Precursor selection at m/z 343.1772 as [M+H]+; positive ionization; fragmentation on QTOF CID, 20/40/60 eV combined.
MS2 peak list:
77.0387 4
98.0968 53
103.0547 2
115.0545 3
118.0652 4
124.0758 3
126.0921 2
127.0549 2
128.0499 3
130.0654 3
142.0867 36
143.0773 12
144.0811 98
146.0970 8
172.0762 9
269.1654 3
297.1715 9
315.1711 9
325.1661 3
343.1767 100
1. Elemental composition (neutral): C18H22N4O3
2. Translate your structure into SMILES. Cc1c(CC(=O)N2CCCC(C)(C(=O)O)C2)nnn1-c1ccccc1
